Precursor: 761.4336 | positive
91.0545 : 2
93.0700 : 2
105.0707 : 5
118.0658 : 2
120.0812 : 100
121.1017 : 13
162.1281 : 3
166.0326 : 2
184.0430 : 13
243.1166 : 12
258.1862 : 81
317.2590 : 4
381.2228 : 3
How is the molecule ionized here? [2M+H]+. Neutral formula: C20H32N2O3S. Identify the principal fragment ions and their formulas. 258.1862 C17H24NO+; 121.1017 C9H13+; 120.0812 C8H10N+. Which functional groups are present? amide, sulfonamide, benzene ring. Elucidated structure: CC(C)NS(=O)(=O)Cc1ccccc1CNC(=O)CCC1CCCCC1. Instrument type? Bruker timsTOF Pro 2. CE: 60 eV. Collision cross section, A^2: 288.0.
